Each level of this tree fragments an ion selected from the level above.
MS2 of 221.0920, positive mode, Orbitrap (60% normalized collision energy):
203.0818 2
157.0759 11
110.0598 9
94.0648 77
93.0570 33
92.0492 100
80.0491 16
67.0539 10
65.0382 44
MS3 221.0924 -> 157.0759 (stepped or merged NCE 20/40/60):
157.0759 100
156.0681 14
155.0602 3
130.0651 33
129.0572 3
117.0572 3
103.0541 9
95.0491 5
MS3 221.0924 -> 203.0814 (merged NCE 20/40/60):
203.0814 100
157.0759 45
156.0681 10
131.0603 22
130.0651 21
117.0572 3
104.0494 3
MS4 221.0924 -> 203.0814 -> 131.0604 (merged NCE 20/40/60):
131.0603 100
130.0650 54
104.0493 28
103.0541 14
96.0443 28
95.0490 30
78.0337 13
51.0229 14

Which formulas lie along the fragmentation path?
C11H13N2O3+ -(CH4O3)-> C10H9N2+
C11H13N2O3+ -(H2O)-> C11H11N2O2+ -(C3H4O2)-> C8H7N2+
Question: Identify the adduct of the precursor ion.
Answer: [M+H]+
Question: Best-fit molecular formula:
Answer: C11H12N2O3
Question: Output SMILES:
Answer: O=C(O)C1CC(=O)N(Cc2cccnc2)C1
